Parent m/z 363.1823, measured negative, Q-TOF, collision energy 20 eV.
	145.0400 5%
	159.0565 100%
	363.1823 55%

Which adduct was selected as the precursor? [M-H]-. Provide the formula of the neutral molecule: C21H24N4O2. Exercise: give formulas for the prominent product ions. 159.0565 C9H7N2O-; 145.0400 C8H5N2O-. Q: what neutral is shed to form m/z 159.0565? C12H16N2O. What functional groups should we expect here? amide, aniline nitrogen, benzene ring, pyrimidine. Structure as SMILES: CCN(CCCNC(=O)Cn1cnc2ccccc2c1=O)c1ccccc1.
